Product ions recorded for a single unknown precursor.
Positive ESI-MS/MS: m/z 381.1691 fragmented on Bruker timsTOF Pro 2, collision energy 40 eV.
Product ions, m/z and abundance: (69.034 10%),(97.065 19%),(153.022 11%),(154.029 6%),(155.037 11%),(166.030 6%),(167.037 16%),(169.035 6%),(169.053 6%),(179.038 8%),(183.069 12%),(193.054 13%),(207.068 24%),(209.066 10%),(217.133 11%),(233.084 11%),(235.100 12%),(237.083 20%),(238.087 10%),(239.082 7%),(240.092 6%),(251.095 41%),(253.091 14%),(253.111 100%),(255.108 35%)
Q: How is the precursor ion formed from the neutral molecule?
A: [M+H]+
Q: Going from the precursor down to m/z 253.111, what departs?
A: C5H8N2O2
Q: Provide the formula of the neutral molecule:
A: C18H25ClN4O3
Q: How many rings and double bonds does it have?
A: 8
Q: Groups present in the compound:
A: alcohol; methoxy; aniline nitrogen; benzene ring; piperidine; aryl chloride
Q: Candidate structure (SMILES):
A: COC(C)c1noc(CNc2cc(Cl)ccc2N2CCC(CO)CC2)n1
